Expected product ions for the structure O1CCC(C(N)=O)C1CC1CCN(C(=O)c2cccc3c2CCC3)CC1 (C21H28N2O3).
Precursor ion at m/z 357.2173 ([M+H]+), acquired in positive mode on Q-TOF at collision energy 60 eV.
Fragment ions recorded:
MID, 5-30%: 91.0552 [C7H7+]
HIGH, 30-100%: 115.0550 [C9H7+], 117.0705 [C9H9+], 145.0656 [C10H9O+]
